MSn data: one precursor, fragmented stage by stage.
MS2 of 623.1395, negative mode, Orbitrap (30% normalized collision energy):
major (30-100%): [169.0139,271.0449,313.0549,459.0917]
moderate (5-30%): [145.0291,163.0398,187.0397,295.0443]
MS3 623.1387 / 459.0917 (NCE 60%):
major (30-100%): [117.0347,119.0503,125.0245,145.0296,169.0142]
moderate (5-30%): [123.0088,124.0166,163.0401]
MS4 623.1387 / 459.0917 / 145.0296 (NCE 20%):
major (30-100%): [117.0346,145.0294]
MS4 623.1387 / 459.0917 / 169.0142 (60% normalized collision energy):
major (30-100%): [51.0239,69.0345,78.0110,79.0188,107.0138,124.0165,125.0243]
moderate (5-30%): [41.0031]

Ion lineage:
C31H27O14-, minus C9H8O3 gives C22H19O11-, minus C13H14O9 gives C9H5O2-
C31H27O14-, minus C9H8O3 gives C22H19O11-, minus C15H14O6 gives C7H5O5-
adduct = [M-H]-
formula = C31H28O14
smiles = O=C(C=Cc1ccc(O)cc1)OCC1OC(OC(=O)c2cc(O)c(O)c(O)c2)C(OC(=O)C=Cc2ccc(O)cc2)C(O)C1O
